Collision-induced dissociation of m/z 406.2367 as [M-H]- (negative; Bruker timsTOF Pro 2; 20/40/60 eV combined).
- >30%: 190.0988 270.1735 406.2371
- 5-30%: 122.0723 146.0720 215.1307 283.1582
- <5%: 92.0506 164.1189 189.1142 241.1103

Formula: C22H29N7O
Smiles: Cc1cc(C)nc(-n2cc(C(=O)Nc3cc(C4CCCCC4)[nH]n3)c(C(C)C)n2)n1
